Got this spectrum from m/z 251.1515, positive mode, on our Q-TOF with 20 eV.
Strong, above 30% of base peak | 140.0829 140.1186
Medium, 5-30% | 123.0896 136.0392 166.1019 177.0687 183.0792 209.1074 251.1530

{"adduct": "[M+H]+", "formula": "C12H18N4O2", "smiles": "CC(NC(=O)NCc1noc(C2CC2)n1)C1CC1", "name": "1-[(5-cyclopropyl-1,2,4-oxadiazol-3-yl)methyl]-3-[(1S)-1-cyclopropylethyl]urea"}
